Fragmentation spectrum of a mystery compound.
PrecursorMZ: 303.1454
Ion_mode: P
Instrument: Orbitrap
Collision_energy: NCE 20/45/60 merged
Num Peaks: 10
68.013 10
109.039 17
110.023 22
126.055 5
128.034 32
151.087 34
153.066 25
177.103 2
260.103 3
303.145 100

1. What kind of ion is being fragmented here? [M+H]+
2. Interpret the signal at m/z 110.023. C5H4NO2+
3. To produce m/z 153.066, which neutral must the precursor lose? C8H10N2O
4. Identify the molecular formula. C15H18N4O3
5. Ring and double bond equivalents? 9
6. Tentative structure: COc1ccnc(N2CCN(C(=O)c3ncoc3C)CC2)c1
